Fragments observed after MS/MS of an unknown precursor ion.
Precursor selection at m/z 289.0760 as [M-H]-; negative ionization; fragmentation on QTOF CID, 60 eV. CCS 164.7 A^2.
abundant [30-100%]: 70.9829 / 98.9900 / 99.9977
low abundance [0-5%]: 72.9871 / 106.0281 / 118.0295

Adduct [M-H]- -> M = 289.0760 + 1.0073 = 290.0833 Da
Candidate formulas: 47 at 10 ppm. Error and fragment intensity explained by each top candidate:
C8H15ClN8S +1.3 ppm, 100%
C13H14N4O2S -1.6 ppm, 100%
C10H15FN4O3S -5.6 ppm, 100%
C11H13F3N4S +6.8 ppm, 100%
C9H10N10S +7.6 ppm, 100%
Explained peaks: C13H14N4O2S ties C9H10N10S. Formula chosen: C13H14N4O2S (-1.6 ppm, RDBE 9).
Identify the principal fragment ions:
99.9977 C2H2N3S-, loss of C11H11NO2
98.9900 C4H3OS-, loss of C9H10N4O
Answer: 1-(2-methoxyphenyl)-3-(4H-1,2,4-triazol-3-ylsulfanyl)pyrrolidin-2-one; C13H14N4O2S; c1(OC)ccccc1N1CCC(Sc2nnc[nH]2)C1=O
